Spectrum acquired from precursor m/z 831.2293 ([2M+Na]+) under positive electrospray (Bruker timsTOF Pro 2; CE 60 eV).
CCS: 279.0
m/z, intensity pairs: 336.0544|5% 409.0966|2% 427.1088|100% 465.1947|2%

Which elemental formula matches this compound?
C23H20N2O3S
Determine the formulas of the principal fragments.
427.1088 C23H20N2NaO3S+
